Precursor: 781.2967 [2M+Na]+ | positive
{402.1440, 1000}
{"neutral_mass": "379.1532", "formula": "C21H21N3O4", "instrument": "Bruker timsTOF Pro 2", "collision_energy": "40 eV", "ccs": "265.7"}
